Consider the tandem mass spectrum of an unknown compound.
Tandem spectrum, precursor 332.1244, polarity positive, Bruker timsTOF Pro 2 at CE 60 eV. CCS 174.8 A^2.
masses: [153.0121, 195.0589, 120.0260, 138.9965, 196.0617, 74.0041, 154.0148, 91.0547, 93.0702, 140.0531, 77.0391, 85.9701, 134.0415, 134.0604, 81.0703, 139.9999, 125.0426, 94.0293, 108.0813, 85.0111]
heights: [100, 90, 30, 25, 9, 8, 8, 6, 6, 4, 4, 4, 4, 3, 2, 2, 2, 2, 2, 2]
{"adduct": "[M+H]+", "neutral_mass": "331.1166", "precursor_ion": "C14H20F2N3O2S+", "fragments": "195.0589 C9H11N2OS+, 153.0121 C6H5N2OS+, 140.0531 C7H10NS+, 138.9965 C5H3N2OS+, 120.0260 C4H4F2NO+", "formula": "C14H19F2N3O2S", "smiles": "CC1CCc2nc(NC(=O)N3CCOCC(F)(F)C3)sc2C1"}
